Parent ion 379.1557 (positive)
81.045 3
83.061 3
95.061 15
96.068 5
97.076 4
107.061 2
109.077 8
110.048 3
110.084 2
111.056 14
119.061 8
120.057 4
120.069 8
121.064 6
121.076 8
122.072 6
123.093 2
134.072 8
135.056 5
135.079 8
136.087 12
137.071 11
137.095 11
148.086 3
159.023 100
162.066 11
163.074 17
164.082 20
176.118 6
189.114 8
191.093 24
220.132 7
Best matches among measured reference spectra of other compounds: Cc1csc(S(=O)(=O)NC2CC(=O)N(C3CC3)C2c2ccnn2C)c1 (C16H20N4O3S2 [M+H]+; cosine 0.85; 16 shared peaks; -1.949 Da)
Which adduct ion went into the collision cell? [M+H]+
What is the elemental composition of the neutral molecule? C16H22N6O3S
Which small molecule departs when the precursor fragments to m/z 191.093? C7H12N2O2S
Structure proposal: c1nn(C)c(C)c1S(=O)(=O)NC1CC(=O)N(C2CC2)C1c1ccnn1C
MS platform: Bruker timsTOF Pro 2
Collision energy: 40 eV
Collision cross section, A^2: 190.5
